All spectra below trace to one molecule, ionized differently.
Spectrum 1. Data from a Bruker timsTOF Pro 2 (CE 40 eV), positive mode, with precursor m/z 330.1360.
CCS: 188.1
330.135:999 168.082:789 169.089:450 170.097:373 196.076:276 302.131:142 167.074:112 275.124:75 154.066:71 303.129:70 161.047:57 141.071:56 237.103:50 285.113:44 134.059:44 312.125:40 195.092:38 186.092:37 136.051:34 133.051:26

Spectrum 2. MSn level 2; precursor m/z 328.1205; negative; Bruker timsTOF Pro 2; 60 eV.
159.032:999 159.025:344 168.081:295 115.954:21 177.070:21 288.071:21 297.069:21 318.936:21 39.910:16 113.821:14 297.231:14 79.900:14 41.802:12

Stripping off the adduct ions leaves 329.1287 from 330.1360 as [M+H]+, 329.1278 from 328.1205 as [M-H]-.
- Which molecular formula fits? C19H15N5O
- Assign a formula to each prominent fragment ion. from the [M+H]+ precursor, 196.076 C13H10NO+, 170.097 C12H12N+, 169.089 C12H11N+, 168.082 C12H10N+, 167.074 C12H9N+
- Putative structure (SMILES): Cc1ccc(-c2cncc(C(=O)Nc3cnc4[nH]ncc4c3)c2)cc1
